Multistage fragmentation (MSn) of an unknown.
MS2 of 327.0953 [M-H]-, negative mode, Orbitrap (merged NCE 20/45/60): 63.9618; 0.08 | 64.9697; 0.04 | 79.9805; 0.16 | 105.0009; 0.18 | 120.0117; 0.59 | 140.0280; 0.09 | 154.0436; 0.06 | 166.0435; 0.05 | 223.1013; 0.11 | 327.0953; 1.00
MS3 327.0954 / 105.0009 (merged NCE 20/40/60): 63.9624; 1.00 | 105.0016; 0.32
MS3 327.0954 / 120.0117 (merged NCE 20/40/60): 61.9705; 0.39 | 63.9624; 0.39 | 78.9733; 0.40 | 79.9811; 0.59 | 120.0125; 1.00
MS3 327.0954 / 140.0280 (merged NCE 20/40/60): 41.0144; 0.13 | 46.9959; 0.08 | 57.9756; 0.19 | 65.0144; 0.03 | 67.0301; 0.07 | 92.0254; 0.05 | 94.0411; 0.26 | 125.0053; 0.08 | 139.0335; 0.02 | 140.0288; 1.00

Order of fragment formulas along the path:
C13H19N4O2S2-, minus C10H14N4S gives C3H5O2S-
C13H19N4O2S2-, minus C10H13N3S gives C3H6NO2S-
C13H19N4O2S2-, minus C8H13NO2S gives C5H6N3S-
Which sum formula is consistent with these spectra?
C13H20N4O2S2
Structure, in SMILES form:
CSc1nccc(N2CCCC(NS(=O)(=O)C3CC3)C2)n1
State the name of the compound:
N-{1-[2-(methylsulfanyl)pyrimidin-4-yl]piperidin-3-yl}cyclopropanesulfonamide
